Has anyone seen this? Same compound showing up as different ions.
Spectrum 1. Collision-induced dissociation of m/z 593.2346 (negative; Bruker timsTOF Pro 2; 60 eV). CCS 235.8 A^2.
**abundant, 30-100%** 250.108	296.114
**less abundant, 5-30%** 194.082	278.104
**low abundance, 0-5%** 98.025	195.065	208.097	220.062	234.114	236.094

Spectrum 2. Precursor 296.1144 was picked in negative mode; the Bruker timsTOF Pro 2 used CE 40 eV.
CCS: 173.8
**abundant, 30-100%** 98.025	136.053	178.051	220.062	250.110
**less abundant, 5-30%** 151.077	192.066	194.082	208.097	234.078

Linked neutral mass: 297.1209 from 593.2346 as [2M-H]-, 297.1217 from 296.1144 as [M-H]-
{"formula": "C14H19NO6", "fragments": "from the [2M-H]- precursor, 296.114 C14H18NO6-; 278.104 C14H16NO5-; 250.108 C13H16NO4-; 194.082 C10H12NO3-; 98.025 C4H4NO2-", "smiles": "N(CC(C)(O)C(=O)O)C(=O)c1cc(OC)c(C)c(OC)c1"}
